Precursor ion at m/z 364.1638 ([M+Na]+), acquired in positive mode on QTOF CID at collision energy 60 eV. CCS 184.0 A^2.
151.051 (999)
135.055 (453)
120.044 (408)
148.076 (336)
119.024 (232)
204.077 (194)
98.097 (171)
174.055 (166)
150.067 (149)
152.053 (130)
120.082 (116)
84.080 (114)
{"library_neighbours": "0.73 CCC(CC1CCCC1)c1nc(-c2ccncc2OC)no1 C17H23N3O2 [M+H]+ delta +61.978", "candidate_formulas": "C19H23N3O3 (+1.9 ppm), C10H28N7O2PS (-5.0 ppm), C19H23F4N (-6.1 ppm), C14H21F2N7O (-8.8 ppm); 41 CHNOPSFCl formulas within 10 ppm", "formula": "C19H23N3O3", "fragments": "151.051 C7H7N2O2+; 148.076 C9H10NO+; 135.055 C7H7N2O+; 120.044 C7H6NO+; 98.097 C6H12N+", "diagnostic_ions": "84.080 = tetrahydropyridinium (piperidine type)", "smiles": "Cc1cc(CN2CC(C(=O)N3CCCCC3)Oc3ccccc32)no1", "name": "4-[(5-methyl-1,2-oxazol-3-yl)methyl]-2-(piperidine-1-carbonyl)-3,4-dihydro-2H-1,4-benzoxazine"}
